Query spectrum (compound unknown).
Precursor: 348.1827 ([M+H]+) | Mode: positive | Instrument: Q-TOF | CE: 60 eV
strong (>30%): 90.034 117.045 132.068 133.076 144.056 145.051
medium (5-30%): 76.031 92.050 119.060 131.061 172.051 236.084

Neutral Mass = 347.1746
Precursor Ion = C20H22N5O+
Fragments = 133.076 C8H9N2+; 117.045 C7H5N2+; 90.034 C6H4N+
Formula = C20H21N5O
Rdbe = 13
Groups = amide; aniline nitrogen; benzene ring
Smiles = CC(C)C1CN(C(=O)c2cccc(-n3cncn3)c2)c2ccccc2N1
